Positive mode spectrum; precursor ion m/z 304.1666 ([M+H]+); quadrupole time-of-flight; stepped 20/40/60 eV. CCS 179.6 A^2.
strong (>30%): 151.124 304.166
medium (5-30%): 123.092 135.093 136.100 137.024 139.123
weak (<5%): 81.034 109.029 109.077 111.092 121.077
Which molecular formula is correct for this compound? C16H21N3O3. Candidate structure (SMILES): CCc1nn(C)c(CC)c1CNC(=O)c1cc(O)cc(O)c1. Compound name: N-[(3,5-diethyl-1-methyl-1H-pyrazol-4-yl)methyl]-3,5-dihydroxybenzamide.
